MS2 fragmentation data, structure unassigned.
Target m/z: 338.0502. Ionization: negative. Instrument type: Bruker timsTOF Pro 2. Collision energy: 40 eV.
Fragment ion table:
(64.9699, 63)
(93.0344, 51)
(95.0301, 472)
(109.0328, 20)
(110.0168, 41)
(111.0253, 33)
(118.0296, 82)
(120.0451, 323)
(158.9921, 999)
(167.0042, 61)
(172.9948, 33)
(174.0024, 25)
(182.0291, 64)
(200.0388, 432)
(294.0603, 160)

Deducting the [M-H]- adduct from the precursor gives 338.0502 + 1.0073 = 339.0575 Da.
Of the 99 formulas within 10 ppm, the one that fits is C15H14FNO5S (-0.6 ppm, RDBE 9).
Interpreting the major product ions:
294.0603 C14H13FNO3S-, loss of carbon dioxide (CO2)
200.0388 C8H10NO3S-, loss of C7H3FO2
158.9921 C6H4FO2S-, loss of C9H9NO3
120.0451 C7H6NO-, loss of C8H7FO4S
95.0301 C6H4F-, loss of C9H9NO5S
Fragment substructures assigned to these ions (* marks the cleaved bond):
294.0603 *c1cc(S(=O)(=O)NCc2ccccc2OC)ccc1F
200.0388 *S(=O)(=O)NCc1ccccc1OC
158.9921 *c1cc(S(*)(=O)=O)ccc1F
120.0451 *NCc1ccccc1O*
The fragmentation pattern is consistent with COc1ccccc1CNS(=O)(=O)c1ccc(F)c(C(=O)O)c1, formula C15H14FNO5S.
